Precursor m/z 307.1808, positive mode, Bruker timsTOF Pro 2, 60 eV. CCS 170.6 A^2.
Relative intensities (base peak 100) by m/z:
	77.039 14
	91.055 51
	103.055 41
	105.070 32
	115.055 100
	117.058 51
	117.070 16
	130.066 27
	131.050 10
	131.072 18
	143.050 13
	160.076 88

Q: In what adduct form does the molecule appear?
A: [M+H]+
Q: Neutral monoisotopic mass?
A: 306.1732
Q: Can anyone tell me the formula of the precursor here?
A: C20H23N2O+
Q: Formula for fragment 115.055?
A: C9H7+
Q: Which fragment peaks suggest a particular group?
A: 91.055 = benzyl/tropylium, 77.039 = phenyl
Q: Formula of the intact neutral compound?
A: C20H22N2O
Q: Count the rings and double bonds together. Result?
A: 11
Q: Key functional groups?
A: amide, secondary amine, benzene ring, pyrrolidine
Q: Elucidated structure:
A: O=C(c1cccc2c1CNCC2)N1CCC(c2ccccc2)C1
Q: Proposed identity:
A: 8-(3-phenylpyrrolidine-1-carbonyl)-1,2,3,4-tetrahydroisoquinoline
